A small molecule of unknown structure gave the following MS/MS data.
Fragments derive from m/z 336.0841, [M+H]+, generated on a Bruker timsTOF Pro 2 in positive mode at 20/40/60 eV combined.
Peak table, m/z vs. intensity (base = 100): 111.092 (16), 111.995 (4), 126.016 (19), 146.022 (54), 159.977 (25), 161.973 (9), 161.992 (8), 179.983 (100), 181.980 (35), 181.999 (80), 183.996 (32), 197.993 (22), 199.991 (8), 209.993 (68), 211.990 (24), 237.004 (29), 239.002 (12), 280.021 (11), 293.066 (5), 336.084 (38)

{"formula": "C12H13ClF3N5O", "smiles": "c1(Cl)cc(C(F)(F)F)cn(Cc2nnnn2CCCC)c1=O"}
